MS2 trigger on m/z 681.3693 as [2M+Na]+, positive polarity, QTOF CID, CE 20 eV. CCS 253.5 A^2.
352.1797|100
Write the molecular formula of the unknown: C19H24FN3O
